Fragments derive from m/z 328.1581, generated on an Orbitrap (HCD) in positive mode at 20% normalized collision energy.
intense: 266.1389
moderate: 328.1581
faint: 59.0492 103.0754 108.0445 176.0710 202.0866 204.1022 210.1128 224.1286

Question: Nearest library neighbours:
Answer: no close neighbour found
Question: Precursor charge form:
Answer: [M]+
Question: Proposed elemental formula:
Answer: C16H26NO4S+
Question: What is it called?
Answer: Suplatast
Question: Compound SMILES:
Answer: c1cc(OCC(O)COCC)ccc1NC(=O)CC[S+](C)C
